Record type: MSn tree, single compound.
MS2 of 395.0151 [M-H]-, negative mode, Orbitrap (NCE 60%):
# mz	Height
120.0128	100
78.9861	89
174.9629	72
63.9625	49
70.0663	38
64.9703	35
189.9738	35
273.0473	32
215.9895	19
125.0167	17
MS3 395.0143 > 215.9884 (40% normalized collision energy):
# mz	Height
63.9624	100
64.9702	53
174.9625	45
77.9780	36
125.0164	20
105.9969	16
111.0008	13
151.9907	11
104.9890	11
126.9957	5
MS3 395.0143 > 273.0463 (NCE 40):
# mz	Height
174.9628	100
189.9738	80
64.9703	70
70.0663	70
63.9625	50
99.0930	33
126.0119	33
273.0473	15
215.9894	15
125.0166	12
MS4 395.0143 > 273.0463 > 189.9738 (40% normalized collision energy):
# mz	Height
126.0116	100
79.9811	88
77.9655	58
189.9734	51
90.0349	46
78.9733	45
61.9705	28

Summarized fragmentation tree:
C13H16ClN2O6S2- -(C5H9NO4S)-> C8H7ClNO2S-
C13H16ClN2O6S2- -(C2H2O4S)-> C11H14ClN2O2S- -(C5H9N)-> C6H5ClNO2S-
Formula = C13H17ClN2O6S2
Smiles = CS(=O)(=O)N1CCCN(S(=O)(=O)c2cc(Cl)cc(C(=O)O)c2)CC1
